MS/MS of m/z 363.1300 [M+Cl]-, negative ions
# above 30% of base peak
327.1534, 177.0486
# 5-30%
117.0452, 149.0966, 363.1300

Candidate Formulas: C18H26ClFO2 (+0.2 ppm), C17H26FO3P (+0.7 ppm), C19H24N2OS (-1.0 ppm), C11H23ClF2N6O (+4.9 ppm); 19 CHNOPSFCl formulas within 5 ppm
Formula: C19H24N2OS
Precursor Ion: C19H24ClN2OS-
Fragments: 327.1534 C19H23N2OS-, 177.0486 C9H9N2S-, 149.0966 C10H13O-
Smiles: CC(C)(C)c1ccc(OCCNC(=S)Nc2ccccc2)cc1
Name: 1-[2-(4-tert-butylphenoxy)ethyl]-3-phenylthiourea
Instrument: Orbitrap ID-X
Collision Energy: NCE 15
